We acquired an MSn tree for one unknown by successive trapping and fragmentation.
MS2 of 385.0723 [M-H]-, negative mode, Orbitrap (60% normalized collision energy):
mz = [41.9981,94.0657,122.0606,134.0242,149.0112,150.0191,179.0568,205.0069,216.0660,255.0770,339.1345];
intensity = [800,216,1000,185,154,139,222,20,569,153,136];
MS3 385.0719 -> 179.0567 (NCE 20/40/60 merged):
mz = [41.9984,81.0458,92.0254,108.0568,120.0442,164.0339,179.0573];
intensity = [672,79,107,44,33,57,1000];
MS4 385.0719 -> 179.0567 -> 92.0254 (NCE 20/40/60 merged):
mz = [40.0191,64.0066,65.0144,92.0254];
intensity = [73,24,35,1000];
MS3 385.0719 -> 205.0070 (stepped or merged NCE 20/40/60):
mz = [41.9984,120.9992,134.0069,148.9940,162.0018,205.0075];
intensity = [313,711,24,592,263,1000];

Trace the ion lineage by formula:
C16H13N6O4S- -(C9H6N2O2S)-> C7H7N4O2- -(C3H5NO2)-> C4H2N3-
C16H13N6O4S- -(C7H8N4O2)-> C9H5N2O2S-
Chemical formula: C16H14N6O4S. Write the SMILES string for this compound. Cn1ccnc1C1(CNC(=O)c2cc3cc[nH]c(=O)c3s2)NC(=O)NC1=O.
